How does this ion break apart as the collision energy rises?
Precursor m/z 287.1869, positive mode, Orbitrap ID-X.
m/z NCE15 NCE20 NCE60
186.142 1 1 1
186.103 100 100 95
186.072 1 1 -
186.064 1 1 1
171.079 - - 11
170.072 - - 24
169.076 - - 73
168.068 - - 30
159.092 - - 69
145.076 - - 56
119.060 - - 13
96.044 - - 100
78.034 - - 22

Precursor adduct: [M+H]+. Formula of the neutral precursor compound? C16H22N4O. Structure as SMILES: c1(C)c(CNCC2CCCO2)c(C)nn1-c1ccccn1.
